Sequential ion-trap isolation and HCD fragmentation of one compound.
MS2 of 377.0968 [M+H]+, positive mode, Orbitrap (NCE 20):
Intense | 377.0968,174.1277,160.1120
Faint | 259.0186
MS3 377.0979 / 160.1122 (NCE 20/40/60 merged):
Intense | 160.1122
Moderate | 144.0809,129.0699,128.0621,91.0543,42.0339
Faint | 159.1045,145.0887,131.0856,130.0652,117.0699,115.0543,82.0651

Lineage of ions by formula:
C17H22BrN4O+, minus C6H8BrN3O gives C11H14N+
Formula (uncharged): C17H21BrN4O
Which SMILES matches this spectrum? CN1CC(Nc2cnn(C)c(=O)c2Br)CC(c2ccccc2)C1
